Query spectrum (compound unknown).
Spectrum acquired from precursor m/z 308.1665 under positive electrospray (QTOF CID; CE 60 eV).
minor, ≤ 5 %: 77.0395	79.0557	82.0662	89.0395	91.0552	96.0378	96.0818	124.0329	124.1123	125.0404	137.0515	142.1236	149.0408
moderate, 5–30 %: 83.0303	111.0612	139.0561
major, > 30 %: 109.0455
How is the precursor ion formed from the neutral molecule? [M+H]+. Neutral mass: 307.1584. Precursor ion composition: C17H23FNO3+. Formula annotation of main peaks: 142.1236 C8H16NO+, 139.0561 C8H8FO+, 111.0612 C7H8F+, 109.0455 C7H6F+, 83.0303 C5H4F+. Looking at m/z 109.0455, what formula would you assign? C7H6F+. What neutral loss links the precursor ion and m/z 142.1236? C9H7FO2. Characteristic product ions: 109.0455 = fluorobenzyl. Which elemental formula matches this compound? C17H22FNO3. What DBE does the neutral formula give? 7. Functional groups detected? amide, methoxy, benzene ring, pyrrolidine, aryl fluoride. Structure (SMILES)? COc1ccc(F)cc1CC(=O)N1CCC2(CCCOC2)C1. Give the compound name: 2-(5-fluoro-2-methoxyphenyl)-1-{7-oxa-2-azaspiro[4.5]decan-2-yl}ethan-1-one.
